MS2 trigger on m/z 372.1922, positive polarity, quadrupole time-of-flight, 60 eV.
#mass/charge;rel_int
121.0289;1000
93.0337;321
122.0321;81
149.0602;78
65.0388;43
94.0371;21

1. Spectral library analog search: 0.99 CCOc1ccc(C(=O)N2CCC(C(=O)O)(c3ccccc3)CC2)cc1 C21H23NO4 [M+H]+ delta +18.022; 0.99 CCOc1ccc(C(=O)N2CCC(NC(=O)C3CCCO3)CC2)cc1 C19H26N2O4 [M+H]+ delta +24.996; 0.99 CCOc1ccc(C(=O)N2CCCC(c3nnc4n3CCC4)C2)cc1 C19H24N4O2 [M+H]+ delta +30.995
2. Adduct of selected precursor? [M+H]+
3. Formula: C20H25N3O4
4. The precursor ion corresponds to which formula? C20H26N3O4+
5. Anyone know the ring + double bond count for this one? 10
6. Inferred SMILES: CCOc1ccc(C(=O)N2CCC(OC)(c3nc(C4CC4)no3)CC2)cc1
